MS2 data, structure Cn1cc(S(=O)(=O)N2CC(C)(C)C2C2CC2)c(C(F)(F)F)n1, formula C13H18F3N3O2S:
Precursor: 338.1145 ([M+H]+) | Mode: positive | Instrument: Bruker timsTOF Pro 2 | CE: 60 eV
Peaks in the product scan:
mass/charge	INTENSITY	ion
75.0048	0.07
79.0553	0.17
81.0712	0.07	C6H9+
82.0659	0.04	C5H8N+
91.0550	0.04
96.0057	0.05
99.0364	0.05
101.0205	0.09
106.0040	0.11
109.1013	0.04	C8H13+
110.0972	0.03	C7H12N+
122.0344	0.04
146.0293	0.82
148.0240	0.04
149.0329	1.00	C5H4F3N2+
165.0286	0.06
170.0021	0.11	C5H4N3O2S+
190.0105	0.04
212.9951	0.91	C5H4F3N2O2S+
213.9943	0.06
